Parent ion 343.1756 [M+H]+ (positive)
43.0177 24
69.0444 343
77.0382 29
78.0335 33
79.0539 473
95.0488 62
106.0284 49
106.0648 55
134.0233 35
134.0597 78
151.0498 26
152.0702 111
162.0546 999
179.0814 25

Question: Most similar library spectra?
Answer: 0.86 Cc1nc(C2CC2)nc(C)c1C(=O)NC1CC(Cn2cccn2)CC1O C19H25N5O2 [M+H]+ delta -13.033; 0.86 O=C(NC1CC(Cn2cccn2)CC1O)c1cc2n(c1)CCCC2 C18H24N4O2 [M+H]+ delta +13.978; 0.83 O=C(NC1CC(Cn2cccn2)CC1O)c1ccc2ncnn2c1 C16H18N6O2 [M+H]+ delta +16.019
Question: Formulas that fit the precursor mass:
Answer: C13H22F4N4O2 (+1.3 ppm), C18H22N4O3 (-2.5 ppm), C18H25ClF2N2 (+2.6 ppm), C15H31FO3S2 (-4.5 ppm), C16H21F3N4O (+4.6 ppm); 25 CHNOPSFCl formulas within 5 ppm
Question: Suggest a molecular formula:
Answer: C18H22N4O3
Question: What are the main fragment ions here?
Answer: 162.0546 C9H8NO2+, 134.0597 C8H8NO+, 134.0233 C7H4NO2+, 106.0648 C7H8N+, 106.0284 C6H4NO+, 95.0488 C6H7O+, 79.0539 C6H7+, 69.0444 C3H5N2+
Question: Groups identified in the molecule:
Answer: amide, alcohol, pyridine, pyrazole
Question: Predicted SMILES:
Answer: C1COc2ncc(C(=O)NC3CC(Cn4cccn4)CC3O)cc2C1
Question: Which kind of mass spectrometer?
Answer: Orbitrap ID-X
Question: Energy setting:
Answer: NCE 60
